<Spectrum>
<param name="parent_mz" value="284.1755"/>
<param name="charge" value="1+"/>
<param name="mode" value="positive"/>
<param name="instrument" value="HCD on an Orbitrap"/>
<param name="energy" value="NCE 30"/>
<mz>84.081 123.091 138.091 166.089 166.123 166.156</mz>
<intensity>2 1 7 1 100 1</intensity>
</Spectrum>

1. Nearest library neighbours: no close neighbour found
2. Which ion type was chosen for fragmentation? [M+H]+
3. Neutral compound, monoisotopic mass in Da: 283.1685
4. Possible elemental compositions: C17H21N3O (-0.8 ppm), C9H25N5O3S (+1.5 ppm), C9H23ClFN7 (-1.9 ppm), C12H21F4N3 (+3.8 ppm); 7 CHNOPSFCl formulas within 5 ppm
5. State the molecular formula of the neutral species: C17H21N3O
6. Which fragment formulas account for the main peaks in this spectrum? 166.123 C10H16NO+, 138.091 C8H12NO+
7. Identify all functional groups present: amide, benzene ring, pyrrolidine, imidazole
8. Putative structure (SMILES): C1CCN(C(=O)C2CCC2)C1Cn1cnc2ccccc21
